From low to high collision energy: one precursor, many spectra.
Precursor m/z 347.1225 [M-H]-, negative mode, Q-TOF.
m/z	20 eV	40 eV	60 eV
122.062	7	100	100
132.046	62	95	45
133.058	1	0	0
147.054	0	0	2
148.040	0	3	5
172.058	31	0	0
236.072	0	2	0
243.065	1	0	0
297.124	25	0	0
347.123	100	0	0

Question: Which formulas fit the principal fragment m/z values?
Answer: 297.124 C17H17N2O3-, 172.058 C8H8F2NO-, 132.046 C8H6NO-
Question: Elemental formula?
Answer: C18H18F2N2O3
Question: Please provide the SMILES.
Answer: O(c1cccc(C)c1NC(=O)C(=O)NCCc1ccccc1)C(F)F
Question: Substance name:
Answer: N-[2-(difluoromethoxy)-6-methylphenyl]-N'-(2-phenylethyl)ethanediamide
